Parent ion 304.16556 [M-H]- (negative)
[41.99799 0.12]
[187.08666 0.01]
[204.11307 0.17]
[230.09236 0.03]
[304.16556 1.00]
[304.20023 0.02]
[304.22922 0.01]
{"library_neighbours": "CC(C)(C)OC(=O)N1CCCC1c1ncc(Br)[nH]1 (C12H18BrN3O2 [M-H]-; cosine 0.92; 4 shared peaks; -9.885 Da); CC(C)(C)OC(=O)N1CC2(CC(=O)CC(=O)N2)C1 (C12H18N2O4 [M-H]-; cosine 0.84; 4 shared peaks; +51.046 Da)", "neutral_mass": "305.1739", "formula": "C16H23N3O3", "precursor_ion": "C16H22N3O3-", "fragments": "204.11307 C11H14N3O-, 41.99799 CNO-", "neutral_losses": "C5H8O2 (a Boc group, as isobutene + CO2) to 204.11307", "diagnostic_ions": "41.99799 = cyanate", "smiles": "CC(C)(C)OC(=O)N1CCC(C(=O)Nc2ccccc2N)C1", "instrument": "Orbitrap ID-X", "collision_energy": "NCE 20"}
